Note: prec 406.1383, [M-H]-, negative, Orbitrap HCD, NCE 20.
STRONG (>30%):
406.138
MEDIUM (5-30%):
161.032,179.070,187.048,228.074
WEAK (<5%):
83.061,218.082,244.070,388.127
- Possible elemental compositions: C20H20F3N3O3 (-0.2 ppm), C18H17N9O3 (+0.3 ppm), C15H26FN5O3S2 (-1.3 ppm), C11H23F2N5O9 (-2.0 ppm), C17H29NO6S2 (+4.8 ppm); 75 CHNOPSFCl formulas within 5 ppm
- What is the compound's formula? C20H20F3N3O3
- Which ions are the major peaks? 228.074 C10H9F3N3-, 187.048 C8H6F3N2-, 161.032 C6H4F3N2-
- Translate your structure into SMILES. COc1ccc(CCC(=O)N2CCN(c3ccnc(C(F)(F)F)c3)C(=O)C2)cc1
